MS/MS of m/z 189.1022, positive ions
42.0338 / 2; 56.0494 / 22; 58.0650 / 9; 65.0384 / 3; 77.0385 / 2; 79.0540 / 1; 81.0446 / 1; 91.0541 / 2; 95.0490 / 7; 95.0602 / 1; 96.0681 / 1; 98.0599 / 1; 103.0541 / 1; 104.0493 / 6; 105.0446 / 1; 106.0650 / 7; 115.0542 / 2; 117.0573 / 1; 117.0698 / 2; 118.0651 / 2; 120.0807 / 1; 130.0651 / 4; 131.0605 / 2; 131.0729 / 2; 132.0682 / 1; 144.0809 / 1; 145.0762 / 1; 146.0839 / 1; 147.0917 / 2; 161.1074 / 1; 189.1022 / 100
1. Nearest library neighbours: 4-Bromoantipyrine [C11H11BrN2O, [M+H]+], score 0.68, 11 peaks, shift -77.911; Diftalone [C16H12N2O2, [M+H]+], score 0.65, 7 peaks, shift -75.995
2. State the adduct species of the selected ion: [M+H]+
3. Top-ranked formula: C11H12N2O
4. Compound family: Azoles / Pyrazoles
5. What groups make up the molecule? benzene ring, pyrazole
6. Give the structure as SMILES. Cc1cc(=O)n(-c2ccccc2)n1C
7. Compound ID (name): antipyrine
8. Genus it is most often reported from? Homo
9. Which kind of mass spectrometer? Orbitrap ID-X
10. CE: NCE 20/45/60 merged
